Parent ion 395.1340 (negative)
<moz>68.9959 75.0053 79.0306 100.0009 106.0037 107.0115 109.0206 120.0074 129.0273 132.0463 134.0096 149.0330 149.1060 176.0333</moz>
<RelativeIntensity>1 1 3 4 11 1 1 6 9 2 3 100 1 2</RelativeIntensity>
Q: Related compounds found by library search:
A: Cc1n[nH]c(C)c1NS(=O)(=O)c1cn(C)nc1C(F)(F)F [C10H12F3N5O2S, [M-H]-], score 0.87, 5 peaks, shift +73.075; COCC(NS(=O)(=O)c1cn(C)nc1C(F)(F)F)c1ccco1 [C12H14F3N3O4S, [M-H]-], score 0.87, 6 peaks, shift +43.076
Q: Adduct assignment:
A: [M-H]-
Q: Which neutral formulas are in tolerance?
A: C18H19F3N4O3 (+0.9 ppm), C18H27F3O2S2 (+2.1 ppm), C14H27F3O7S (-4.2 ppm); 145 CHNOPSFCl formulas within 10 ppm
Q: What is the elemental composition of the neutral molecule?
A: C18H19F3N4O3
Q: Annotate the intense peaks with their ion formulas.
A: 149.0330 C5H4F3N2-, 129.0273 C5H3F2N2-, 120.0074 C4HF3N-
Q: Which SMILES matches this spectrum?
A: Cc1ccc(NC(=O)c2cnn(C)c2C(F)(F)F)cc1C(=O)N1CCOCC1
Q: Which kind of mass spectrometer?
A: Bruker timsTOF Pro 2
Q: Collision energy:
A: 40 eV
Q: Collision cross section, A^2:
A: 191.2
